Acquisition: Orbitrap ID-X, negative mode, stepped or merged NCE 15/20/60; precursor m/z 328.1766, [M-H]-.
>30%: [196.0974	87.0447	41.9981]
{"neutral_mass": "329.1838", "candidate_formulas": "C16H27NO6 (+0.1 ppm), C12H24ClN9 (-1.3 ppm), C14H27ClF3N3 (-2.1 ppm), C9H24FN7O5 (+4.8 ppm), C9H25ClFN9O (-4.8 ppm); 16 CHNOPSFCl formulas within 5 ppm", "formula": "C16H27NO6", "fragments": "196.0974 C10H14NO3-, 87.0447 C4H7O2-, 41.9981 CNO-", "groups": "carboxylic acid, ester, carbamate", "smiles": "CC(OC(=O)NCC1(CC(=O)O)CCCCC1)OC(=O)C(C)C", "name": "Gabapentin enacarbil"}
